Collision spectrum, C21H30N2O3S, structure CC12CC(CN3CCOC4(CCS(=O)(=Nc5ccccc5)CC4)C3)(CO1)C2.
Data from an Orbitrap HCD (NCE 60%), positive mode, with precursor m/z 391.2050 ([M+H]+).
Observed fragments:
43.018 36 C2H3O+
55.054 10 C4H7+
65.038 37 C5H5+
67.054 7 C5H7+
79.054 9 C6H7+
81.070 13 C6H9+
91.054 6 C7H7+
92.049 100 C6H6N+
93.070 11 C7H9+
95.049 13 C6H7O+
97.064 5 C6H9O+
108.044 7 C6H6NO+
111.080 31 C7H11O+
113.042 6
152.107 6 C9H14NO+
282.153 11 C15H24NO2S+
